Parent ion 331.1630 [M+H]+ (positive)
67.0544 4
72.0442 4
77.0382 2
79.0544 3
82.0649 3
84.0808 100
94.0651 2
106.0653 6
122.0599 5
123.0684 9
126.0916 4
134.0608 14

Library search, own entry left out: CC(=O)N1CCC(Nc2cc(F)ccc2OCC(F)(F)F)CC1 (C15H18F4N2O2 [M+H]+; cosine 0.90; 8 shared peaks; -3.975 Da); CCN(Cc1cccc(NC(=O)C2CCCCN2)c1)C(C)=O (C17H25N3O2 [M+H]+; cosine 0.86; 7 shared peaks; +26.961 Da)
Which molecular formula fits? C16H21F3N2O2
Peak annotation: 123.0684 C7H9NO+, 122.0599 C7H8NO+, 106.0653 C7H8N+, 84.0808 C5H10N+, 67.0544 C5H7+
Which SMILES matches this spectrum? C1(Nc2ccc(C)cc2OCC(F)(F)F)CCN(C(C)=O)CC1
Instrument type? Bruker timsTOF Pro 2
Collision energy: 60 eV
Collision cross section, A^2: 170.4
